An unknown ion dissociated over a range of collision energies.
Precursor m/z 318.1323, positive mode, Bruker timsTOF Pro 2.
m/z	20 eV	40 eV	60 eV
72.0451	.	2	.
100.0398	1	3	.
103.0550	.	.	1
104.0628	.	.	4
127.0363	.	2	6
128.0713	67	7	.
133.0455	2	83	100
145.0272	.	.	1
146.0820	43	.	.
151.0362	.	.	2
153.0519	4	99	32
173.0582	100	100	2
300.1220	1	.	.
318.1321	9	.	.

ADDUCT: [M+H]+
FRAGMENTS: 173.0582 C9H8F3+; 146.0820 C6H12NO3+; 128.0713 C6H10NO2+
FORMULA: C15H18F3NO3
SMILES: C(=O)(C(C)C(=O)O)N(CC)C(C)c1cccc(C(F)(F)F)c1
